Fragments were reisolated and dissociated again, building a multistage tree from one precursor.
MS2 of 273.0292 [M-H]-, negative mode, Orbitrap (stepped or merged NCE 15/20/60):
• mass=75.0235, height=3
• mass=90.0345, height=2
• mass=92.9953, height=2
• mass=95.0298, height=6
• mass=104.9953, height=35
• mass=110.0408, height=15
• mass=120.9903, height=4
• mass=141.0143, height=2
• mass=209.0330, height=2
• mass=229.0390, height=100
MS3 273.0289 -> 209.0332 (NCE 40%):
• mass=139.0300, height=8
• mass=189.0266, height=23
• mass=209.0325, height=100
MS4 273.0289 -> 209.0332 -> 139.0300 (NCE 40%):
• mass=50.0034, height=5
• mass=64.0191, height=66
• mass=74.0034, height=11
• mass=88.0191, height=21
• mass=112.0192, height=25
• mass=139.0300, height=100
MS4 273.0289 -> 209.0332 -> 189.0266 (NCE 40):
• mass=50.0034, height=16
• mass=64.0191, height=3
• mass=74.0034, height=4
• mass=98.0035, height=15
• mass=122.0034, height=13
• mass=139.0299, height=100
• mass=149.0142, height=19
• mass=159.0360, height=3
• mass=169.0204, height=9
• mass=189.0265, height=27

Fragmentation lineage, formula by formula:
C11H5F4N2O2- -(CHFO2)-> C10H4F3N2- -(CHF3)-> C9H3N2-
C11H5F4N2O2- -(CHFO2)-> C10H4F3N2- -(FH)-> C10H3F2N2-
{"formula": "C11H6F4N2O2", "name": "1-(2-fluorophenyl)-5-(trifluoromethyl)-1H-pyrazole-4-carboxylic acid", "smiles": "O=C(O)c1cnn(-c2ccccc2F)c1C(F)(F)F"}
